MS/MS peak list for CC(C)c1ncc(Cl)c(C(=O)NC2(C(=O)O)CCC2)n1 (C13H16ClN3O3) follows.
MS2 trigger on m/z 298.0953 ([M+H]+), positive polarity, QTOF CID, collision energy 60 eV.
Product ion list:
85.9799: 0.74 / 112.9909: 1.00 / 141.0215: 0.04 / 155.0377: 0.16
156.0466: 0.05 / 167.0369: 0.04 / 183.0685: 0.05
CCS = 166.0
